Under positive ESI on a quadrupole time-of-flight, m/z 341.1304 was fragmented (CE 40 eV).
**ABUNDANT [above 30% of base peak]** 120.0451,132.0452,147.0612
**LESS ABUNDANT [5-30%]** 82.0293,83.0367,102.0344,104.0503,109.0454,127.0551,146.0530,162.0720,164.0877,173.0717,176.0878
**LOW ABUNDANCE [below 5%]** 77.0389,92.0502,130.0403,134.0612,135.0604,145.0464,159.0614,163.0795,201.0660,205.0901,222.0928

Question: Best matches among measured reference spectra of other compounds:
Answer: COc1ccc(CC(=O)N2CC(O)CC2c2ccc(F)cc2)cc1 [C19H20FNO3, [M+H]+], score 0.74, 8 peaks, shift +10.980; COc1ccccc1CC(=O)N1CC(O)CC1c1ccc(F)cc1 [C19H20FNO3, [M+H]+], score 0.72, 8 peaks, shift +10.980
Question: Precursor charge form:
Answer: [M+H]+
Question: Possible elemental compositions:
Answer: C19H17FN2O3 (+2.4 ppm), C12H25N2O5PS (+2.8 ppm), C9H18F2N8O2S (-3.0 ppm); 71 CHNOPSFCl formulas within 10 ppm
Question: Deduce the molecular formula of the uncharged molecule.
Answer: C19H17FN2O3
Question: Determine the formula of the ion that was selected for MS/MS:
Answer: C19H18FN2O3+
Question: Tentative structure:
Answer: N#Cc1ccccc1OCC(=O)N1CC(O)CC1c1cccc(F)c1
